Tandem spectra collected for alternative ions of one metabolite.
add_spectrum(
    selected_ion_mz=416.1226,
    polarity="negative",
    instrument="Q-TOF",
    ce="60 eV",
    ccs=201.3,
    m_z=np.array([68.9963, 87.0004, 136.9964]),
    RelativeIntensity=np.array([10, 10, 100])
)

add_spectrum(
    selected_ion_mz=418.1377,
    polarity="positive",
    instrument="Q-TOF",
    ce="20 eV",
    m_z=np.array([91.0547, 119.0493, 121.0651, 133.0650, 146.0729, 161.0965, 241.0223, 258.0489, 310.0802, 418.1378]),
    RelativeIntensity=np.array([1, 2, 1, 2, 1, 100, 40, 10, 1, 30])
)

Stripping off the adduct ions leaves 417.1299 from 416.1226 as [M-H]-; 417.1304 from 418.1377 as [M+H]+.
- what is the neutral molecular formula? C21H18F3N3O3
- Identify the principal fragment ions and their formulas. from the [M-H]- precursor, 136.9964 C3F3N2O-, 68.9963 CF3-
- Structure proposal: FC(F)(F)c1nc(-c2cccc(C(=O)NCC3(c4ccccc4OC)CC3)c2)no1
